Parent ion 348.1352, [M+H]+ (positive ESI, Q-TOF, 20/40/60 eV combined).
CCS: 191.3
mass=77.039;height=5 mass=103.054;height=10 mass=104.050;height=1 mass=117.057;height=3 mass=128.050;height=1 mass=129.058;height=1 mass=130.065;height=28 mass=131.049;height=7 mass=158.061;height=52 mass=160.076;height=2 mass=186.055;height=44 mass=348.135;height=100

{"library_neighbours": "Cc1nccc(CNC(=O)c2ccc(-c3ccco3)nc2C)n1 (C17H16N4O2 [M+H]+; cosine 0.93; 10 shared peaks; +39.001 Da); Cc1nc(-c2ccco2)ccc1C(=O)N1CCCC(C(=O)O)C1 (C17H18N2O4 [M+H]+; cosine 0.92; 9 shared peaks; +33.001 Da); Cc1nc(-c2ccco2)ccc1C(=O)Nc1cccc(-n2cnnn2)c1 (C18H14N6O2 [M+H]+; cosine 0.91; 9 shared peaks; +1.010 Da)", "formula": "C20H17N3O3", "precursor_ion": "C20H18N3O3+", "smiles": "Cc1nc(-c2ccco2)ccc1C(=O)Nc1ccc2c(c1)CCC(=O)N2"}
